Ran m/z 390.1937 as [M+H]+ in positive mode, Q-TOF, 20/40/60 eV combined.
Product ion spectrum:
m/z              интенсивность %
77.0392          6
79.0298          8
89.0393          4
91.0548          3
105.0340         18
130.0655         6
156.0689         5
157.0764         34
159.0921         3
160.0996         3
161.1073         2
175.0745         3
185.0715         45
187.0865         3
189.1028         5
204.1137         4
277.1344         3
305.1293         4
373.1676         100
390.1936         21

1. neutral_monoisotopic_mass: 389.1852
2. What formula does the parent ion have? C22H24N5O2+
3. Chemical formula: C22H23N5O2
4. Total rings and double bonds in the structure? 14
5. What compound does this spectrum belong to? 3-{4-[(1H-pyrazol-1-yl)methyl]benzamido}-4-(pyrrolidin-1-yl)benzamide
6. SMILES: NC(=O)c1ccc(N2CCCC2)c(NC(=O)c2ccc(Cn3cccn3)cc2)c1
